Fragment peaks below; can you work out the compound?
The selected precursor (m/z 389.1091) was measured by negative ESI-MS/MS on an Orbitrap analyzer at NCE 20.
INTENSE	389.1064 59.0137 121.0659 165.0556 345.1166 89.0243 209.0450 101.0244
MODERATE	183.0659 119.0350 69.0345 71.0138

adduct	[M-H]-
neutral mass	390.1162
precursor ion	C16H21O11-
fragments	165.0556 C9H9O3-, 121.0659 C8H9O-, 59.0137 C2H3O2-
diagnostic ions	59.0137 = acetate or sugar cross-ring ion
formula	C16H22O11
rdbe	6
class	Terpene glycosides
np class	Terpenoids / Monoterpenoids
groups	carboxylic acid; alcohol; glycoside
smiles	C1(O)C(OC2OC=C(C(=O)O)C(CC(=O)O)C2C=C)OC(CO)C(O)C1O
name	Secologanoside
